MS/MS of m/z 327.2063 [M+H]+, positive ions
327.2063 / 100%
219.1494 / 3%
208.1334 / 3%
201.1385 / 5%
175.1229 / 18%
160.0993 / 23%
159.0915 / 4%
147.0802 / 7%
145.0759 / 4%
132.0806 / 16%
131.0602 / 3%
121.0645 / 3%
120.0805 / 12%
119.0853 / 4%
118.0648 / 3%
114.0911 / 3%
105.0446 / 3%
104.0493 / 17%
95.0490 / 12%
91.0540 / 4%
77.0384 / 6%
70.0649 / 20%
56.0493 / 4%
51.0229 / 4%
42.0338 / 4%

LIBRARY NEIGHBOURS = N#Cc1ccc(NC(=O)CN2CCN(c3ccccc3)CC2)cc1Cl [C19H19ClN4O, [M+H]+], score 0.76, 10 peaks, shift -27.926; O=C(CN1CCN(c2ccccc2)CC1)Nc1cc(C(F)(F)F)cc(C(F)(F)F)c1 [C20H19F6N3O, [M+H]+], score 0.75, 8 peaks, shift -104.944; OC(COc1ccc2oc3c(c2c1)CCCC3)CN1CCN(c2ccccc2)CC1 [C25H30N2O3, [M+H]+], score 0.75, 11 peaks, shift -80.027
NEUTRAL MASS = 326.1994
FORMULA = C20H26N2O2
PRECURSOR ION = C20H27N2O2+
FRAGMENTS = 175.1229 C11H15N2+; 160.0993 C10H12N2+; 147.0802 C10H11O+; 132.0806 C9H10N+; 120.0805 C8H10N+; 104.0493 C7H6N+; 95.0490 C6H7O+; 70.0649 C4H8N+
DIAGNOSTIC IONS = 77.0384 = phenyl
SMILES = Cc1ccc(OCC(O)CN2CCN(c3ccccc3)CC2)cc1
INSTRUMENT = Orbitrap ID-X, MSn scans merged into one pseudo-MS2
COLLISION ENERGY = merged NCE 20/40/45/60
